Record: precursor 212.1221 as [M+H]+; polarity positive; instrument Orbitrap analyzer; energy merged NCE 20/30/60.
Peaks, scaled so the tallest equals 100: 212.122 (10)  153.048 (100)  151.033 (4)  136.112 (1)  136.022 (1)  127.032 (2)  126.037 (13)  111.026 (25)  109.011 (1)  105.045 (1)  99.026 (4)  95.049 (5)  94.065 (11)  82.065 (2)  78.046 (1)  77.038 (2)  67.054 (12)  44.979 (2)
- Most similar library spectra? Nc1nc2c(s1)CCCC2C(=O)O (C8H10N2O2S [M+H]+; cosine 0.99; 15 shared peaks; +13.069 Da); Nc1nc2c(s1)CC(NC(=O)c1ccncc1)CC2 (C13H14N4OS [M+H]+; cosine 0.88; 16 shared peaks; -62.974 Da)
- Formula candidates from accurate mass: C10H17N3S (+2.4 ppm), C7H18FN3OS (-3.0 ppm), C9H19ClFNO (+4.3 ppm)
- What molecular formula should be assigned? C10H17N3S
- Assigned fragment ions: 153.048 C7H9N2S+, 151.033 C7H7N2S+, 126.037 C6H8NS+, 67.054 C5H7+
- Classification: Organic nitrogen compounds > Organonitrogen compounds > Amines
- Candidate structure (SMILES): CCCNC1CCc2nc(N)sc2C1
